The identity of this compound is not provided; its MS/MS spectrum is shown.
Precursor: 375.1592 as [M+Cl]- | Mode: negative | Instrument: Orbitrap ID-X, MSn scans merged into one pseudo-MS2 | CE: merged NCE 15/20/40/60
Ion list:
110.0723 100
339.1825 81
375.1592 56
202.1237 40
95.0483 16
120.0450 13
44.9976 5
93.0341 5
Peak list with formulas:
339.1825 C19H23N4O2-, 202.1237 C13H16NO-, 110.0723 C5H8N3-
m/z 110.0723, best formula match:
C5H8N3-
Suggest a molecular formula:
C19H24N4O2
double_bond_equivalents:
10
Structure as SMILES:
Cc1cc(NC(=O)NC2CC3(CCCC3)Oc3ccccc32)n(C)n1
